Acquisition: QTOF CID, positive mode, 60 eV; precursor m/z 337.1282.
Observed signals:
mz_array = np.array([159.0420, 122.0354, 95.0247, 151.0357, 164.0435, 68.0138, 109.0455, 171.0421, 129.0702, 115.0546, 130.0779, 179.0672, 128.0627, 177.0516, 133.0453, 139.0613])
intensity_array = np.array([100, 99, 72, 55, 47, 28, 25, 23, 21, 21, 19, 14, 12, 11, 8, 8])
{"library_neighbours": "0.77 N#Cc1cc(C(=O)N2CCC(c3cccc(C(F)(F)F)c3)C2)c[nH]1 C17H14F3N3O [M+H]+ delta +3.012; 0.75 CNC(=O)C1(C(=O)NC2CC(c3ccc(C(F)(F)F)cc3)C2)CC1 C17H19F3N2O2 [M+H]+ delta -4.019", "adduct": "[M+H]+", "formula": "C16H15F3N4O", "fragments": "159.0420 C8H6F3+; 151.0357 C9H5F2+; 122.0354 C5H4N3O+", "groups": "amide; benzene ring; pyrimidine; trifluoromethyl", "smiles": "Nc1ncncc1C(=O)NC1(c2cccc(C(F)(F)F)c2)CCC1"}
